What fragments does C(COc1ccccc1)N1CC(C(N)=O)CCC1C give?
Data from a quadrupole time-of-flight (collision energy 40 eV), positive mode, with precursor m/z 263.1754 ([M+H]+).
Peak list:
97.0891 33
110.0969 100
121.0652 44
124.1124 33
125.1200 28
150.0918 29
178.1232 75
218.1544 91
CCS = 161.8
